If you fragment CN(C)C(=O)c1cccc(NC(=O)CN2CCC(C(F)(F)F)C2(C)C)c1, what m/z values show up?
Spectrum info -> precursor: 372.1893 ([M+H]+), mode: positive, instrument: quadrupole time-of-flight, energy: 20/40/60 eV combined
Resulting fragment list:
strong (>30%): 180.100 [C8H13F3N+] 372.190 [C18H25F3N3O2+]
medium (5-30%): 91.054 [C7H7+] 111.061 [C7H8F+] 120.045 [C7H6NO+] 140.088 160.094 [C8H12F2N+] 165.103 [C9H13N2O+]
weak (<5%): 72.044 [C3H6NO+] 77.038 [C6H5+] 92.050 [C6H6N+] 93.070 [C7H9+] 109.045 120.081 [C8H10N+] 131.067 [C7H9F2+]
CCS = 185.2
